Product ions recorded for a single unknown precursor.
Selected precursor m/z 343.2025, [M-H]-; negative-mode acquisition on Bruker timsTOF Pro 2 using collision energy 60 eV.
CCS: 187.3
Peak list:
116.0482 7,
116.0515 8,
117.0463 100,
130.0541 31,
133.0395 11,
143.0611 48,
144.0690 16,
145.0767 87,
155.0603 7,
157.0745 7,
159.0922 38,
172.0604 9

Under [M-H]-, neutral M equals 343.2025 + 1.0073 = 344.2098 Da.
26 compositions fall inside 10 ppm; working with C20H28N2O3 (-0.6 ppm; RDBE 8).
Observed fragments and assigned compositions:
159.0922 C10H11N2-, loss of C10H16O3
155.0603 C10H7N2-, loss of C10H20O3
145.0767 C9H9N2-, loss of C11H18O3
144.0690 C9H8N2-, loss of C11H19O3
143.0611 C9H7N2-, loss of C11H20O3
133.0395 C7H5N2O-, loss of C13H22O2
130.0541 C8H6N2-, loss of C12H21O3
117.0463 C7H5N2-, loss of C13H22O3
116.0515 C8H6N-, loss of C12H21NO3
Taken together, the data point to N-[2-(2,6-dimethylmorpholin-4-yl)phenyl]-6-oxaspiro[2.5]octane-1-carboxamide (C20H28N2O3; CC1CN(c2ccccc2NC(=O)C2CC23CCOCC3)CC(C)O1).
